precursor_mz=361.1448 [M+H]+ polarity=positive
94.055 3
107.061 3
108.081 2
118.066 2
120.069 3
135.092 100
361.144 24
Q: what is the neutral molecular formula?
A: C16H20N6O2S
Q: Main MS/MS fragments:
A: 135.092 C8H11N2+; 120.069 C7H8N2+
Q: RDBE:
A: 10
Q: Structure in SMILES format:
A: c12cc(S(=O)(=O)NCc3cn4c(n3)CCCC4)cnc1n(C)nc2C
Q: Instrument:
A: Bruker timsTOF Pro 2
Q: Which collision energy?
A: stepped 20/40/60 eV
Q: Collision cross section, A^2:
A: 192.3
